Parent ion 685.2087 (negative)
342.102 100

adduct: [2M-H]-
formula: C15H21NO6S
instrument: Bruker timsTOF Pro 2
collision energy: 20 eV
ccs: 243.7
